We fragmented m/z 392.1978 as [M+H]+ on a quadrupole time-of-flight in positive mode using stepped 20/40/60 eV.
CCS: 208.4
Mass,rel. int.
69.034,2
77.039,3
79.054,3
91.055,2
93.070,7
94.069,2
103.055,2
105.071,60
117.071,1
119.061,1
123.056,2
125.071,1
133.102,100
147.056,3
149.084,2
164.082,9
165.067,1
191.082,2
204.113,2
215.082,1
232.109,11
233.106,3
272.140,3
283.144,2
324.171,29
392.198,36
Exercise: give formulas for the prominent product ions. 324.171 C19H22N3O2+, 272.140 C15H18N3O2+, 232.109 C12H14N3O2+, 164.082 C8H10N3O+, 147.056 C8H7N2O+, 133.102 C10H13+, 93.070 C7H9+
Precursor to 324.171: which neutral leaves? C4H4O
Molecular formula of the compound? C23H25N3O3
Structure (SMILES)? Cc1ccc(C(C)(C)C(=O)Nc2ccc(OCc3noc(C4CC4)n3)cc2)cc1
